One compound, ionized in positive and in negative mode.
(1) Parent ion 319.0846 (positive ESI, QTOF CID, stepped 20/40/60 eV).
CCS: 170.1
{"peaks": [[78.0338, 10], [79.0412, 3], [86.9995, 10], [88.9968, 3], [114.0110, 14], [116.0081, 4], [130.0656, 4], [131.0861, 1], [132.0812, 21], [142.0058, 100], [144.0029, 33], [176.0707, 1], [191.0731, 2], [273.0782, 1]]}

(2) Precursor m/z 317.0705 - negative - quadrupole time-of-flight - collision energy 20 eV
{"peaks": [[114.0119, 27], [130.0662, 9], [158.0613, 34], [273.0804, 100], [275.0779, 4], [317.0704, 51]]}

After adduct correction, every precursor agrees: 318.0773 from 319.0846 as [M+H]+, 318.0778 from 317.0705 as [M-H]-.
FORMULA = C16H15ClN2O3
FRAGMENTS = from the [M-H]- precursor, 273.0804 C15H14ClN2O-, 158.0613 C10H8NO-, 130.0662 C9H8N-, 114.0119 C5H5ClN-
SMILES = Cn1cc(Cl)cc1C(=O)N1Cc2ccccc2CC1C(=O)O
